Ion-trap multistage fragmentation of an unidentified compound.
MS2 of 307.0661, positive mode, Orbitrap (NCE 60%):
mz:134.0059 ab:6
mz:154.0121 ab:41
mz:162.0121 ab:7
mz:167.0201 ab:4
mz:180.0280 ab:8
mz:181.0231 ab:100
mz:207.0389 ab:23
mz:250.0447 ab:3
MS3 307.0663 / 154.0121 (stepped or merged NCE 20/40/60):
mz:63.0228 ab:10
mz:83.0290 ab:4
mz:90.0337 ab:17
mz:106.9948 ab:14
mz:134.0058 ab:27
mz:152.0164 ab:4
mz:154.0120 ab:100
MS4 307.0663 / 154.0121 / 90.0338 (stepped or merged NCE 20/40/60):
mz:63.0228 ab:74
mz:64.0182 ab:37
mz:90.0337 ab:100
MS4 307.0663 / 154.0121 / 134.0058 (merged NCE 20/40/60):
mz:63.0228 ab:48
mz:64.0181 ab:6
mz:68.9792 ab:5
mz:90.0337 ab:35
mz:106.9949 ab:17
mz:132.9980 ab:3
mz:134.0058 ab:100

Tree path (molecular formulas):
C13H12FN4O2S+, minus C6H7N3O2 gives C7H5FNS+, minus CHFS gives C6H4N+
C13H12FN4O2S+, minus C6H7N3O2 gives C7H5FNS+, minus FH gives C7H4NS+
Question: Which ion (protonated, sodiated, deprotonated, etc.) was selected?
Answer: [M+H]+
Question: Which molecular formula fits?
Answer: C13H11FN4O2S
Question: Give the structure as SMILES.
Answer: O=C1CNC(=O)N1C1CN(c2nc3c(F)cccc3s2)C1
